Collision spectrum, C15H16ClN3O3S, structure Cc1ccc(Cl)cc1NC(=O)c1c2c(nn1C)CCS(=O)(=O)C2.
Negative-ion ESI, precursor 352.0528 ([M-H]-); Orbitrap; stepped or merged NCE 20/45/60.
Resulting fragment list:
| mz | relative abundance | Annotation |
| ----- | ----- | ----- |
| 63.9620 | 47 | O2S- |
| 64.9698 | 18 | HO2S- |
| 79.9569 | 2 | O3S- |
| 117.9964 | 84 |  |
| 185.0383 | 21 | C7H9N2O2S- |
| 352.0526 | 100 | C15H15ClN3O3S- |
